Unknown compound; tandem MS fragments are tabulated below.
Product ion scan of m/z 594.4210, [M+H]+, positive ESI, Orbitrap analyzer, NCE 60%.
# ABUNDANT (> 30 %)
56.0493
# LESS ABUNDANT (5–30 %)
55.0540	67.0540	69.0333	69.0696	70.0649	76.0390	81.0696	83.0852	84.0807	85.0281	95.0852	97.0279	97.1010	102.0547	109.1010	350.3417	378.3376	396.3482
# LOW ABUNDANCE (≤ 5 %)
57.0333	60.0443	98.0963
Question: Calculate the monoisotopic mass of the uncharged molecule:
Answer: 593.4139
Question: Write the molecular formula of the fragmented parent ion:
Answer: C30H60NO10+
Question: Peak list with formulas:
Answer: 350.3417 C23H44NO+; 102.0547 C4H8NO2+; 85.0281 C4H5O2+; 81.0696 C6H9+; 76.0390 C2H6NO2+; 69.0696 C5H9+; 56.0493 C3H6N+; 55.0540 C4H7+
Question: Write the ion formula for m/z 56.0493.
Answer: C3H6N+
Question: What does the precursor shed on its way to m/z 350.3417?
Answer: C7H16O9
Question: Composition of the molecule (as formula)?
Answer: C30H59NO10
Question: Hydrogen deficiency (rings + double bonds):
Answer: 2
Question: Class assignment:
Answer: Fatty acyl glycosides
Question: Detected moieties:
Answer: carboxylic acid; alcohol; secondary amine; glycoside; long alkyl chain
Question: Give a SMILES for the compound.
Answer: CC(O)C(CCCCCCCCCCCCCCCCC(O)C(C)NCC(=O)O)OC1OC(CO)C(O)C(O)C1O
